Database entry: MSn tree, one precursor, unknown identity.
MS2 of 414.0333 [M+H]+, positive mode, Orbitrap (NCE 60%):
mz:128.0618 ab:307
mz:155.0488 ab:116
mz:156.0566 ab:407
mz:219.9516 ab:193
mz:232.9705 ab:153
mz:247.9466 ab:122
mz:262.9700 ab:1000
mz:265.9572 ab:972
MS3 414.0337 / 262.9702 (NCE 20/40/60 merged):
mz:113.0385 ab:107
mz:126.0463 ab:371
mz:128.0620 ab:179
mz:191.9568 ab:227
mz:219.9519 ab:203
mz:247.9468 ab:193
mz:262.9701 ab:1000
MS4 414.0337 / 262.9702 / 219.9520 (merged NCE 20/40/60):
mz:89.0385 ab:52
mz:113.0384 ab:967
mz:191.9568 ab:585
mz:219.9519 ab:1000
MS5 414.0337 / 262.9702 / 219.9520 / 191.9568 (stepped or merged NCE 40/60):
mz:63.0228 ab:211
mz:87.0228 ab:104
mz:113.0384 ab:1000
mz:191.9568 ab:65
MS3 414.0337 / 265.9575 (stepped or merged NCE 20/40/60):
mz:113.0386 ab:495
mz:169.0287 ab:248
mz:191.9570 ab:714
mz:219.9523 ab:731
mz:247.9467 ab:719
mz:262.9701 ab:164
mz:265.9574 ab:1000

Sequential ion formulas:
C20H17BrNO4+, minus C8H9NO2 gives C12H8BrO2+, minus C2H3O gives C10H5BrO+, minus CO gives C9H5Br+
- What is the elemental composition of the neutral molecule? C20H16BrNO4
- SMILES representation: COc1c(C(=O)Nc2ccc3c(c2)OCCO3)cc2ccccc2c1Br
